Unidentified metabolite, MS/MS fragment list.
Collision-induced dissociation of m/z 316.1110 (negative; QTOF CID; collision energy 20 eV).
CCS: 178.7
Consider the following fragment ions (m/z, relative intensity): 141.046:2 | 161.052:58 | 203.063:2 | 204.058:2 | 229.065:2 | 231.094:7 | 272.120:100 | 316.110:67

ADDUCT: [M-H]-
FORMULA: C16H16FN3O3
SMILES: C1CC1C(C)(NC(=O)c1ccc(-n2cccn2)c(F)c1)C(=O)O
